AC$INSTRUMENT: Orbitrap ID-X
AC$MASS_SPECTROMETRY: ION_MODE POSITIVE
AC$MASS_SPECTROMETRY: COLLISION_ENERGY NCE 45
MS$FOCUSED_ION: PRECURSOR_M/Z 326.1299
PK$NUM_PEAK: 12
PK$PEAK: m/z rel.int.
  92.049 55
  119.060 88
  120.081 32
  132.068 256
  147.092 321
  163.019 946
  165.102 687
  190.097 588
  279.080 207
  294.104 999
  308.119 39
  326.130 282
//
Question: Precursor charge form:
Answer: [M+H]+
Question: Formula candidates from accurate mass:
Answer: C18H16FN3O2 (-0.1 ppm), C9H18F2N7O2P (-0.4 ppm), C20H20ClNO (-2.2 ppm); 24 CHNOPSFCl formulas within 5 ppm
Question: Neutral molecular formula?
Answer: C18H16FN3O2
Question: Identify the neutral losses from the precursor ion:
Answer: H2O (water) to 308.119
Question: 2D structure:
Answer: c1cc(F)cc2cc(C(=O)Nc3nc(CC)cc(C4CC4)n3)oc12
